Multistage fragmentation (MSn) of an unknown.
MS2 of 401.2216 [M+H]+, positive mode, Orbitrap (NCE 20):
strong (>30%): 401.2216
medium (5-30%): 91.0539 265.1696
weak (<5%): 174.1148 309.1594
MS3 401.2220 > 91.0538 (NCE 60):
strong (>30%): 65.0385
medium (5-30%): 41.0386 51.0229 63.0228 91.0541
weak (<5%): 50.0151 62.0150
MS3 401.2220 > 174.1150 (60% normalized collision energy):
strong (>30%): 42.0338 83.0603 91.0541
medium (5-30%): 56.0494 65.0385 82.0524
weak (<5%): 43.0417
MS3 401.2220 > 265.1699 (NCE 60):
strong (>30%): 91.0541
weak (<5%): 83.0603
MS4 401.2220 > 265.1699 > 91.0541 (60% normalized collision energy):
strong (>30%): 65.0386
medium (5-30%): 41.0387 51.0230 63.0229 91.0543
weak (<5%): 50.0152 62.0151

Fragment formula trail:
C26H29N2O2+ -(C19H22N2O2)-> C7H7+
C26H29N2O2+ -(C15H15O2)-> C11H14N2+
C26H29N2O2+ -(C8H8O2)-> C18H21N2+ -(C11H14N2)-> C7H7+
Formula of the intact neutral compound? C26H28N2O2
Annotation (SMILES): O=C(OCc1ccccc1)C1CN(Cc2ccccc2)CCN1Cc1ccccc1
